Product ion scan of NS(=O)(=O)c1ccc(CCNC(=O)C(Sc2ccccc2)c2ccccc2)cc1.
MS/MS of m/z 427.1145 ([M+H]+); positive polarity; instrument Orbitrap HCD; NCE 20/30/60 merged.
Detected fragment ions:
103.0541(19) [C8H7+] 120.0807(37) [C8H10N+] 121.0647(18) [C8H9O+] 184.0428(15) [C8H10NO2S+]
199.0567(24) 236.1069(34) [C16H14NO+] 289.1006(43) [C15H17N2O2S+] 317.0951(100) [C16H17N2O3S+]
